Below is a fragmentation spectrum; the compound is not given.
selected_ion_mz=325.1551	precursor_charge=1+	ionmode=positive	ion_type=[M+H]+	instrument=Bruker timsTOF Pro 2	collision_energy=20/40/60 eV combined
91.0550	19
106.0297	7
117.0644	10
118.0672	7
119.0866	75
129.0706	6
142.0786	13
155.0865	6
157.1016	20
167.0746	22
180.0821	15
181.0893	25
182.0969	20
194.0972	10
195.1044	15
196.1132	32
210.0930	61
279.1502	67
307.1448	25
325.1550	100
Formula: C19H20N2O3
Groups: carboxylic acid, amide, benzene ring, pyridine
Name: 2-{cyclopropyl[(3,4-dimethylphenyl)methyl]carbamoyl}pyridine-4-carboxylic acid
Smiles: Cc1ccc(CN(C(=O)c2cc(C(=O)O)ccn2)C2CC2)cc1C
